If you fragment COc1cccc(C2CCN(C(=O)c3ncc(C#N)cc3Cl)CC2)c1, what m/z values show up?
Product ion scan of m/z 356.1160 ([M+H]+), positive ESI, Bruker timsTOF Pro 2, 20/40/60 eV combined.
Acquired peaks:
strong (>30%): 356.1175 [C19H19ClN3O2+] 136.9908 [C6H2ClN2+]
medium (5-30%): 164.9859 [C7H2ClN2O+] 248.0594 [C12H11ClN3O+] 109.9800 [C5HClN+] 155.0015 [C6H4ClN2O+] 194.0126 [C8H5ClN3O+]
weak (<5%): 147.0812 [C10H11O+] 101.0142 [C6HN2+] 175.1128 [C12H15O+] 121.0655 [C8H9O+] 160.0887 91.0549 [C7H7+] 338.1061 [C19H17ClN3O+]
CCS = 189.2
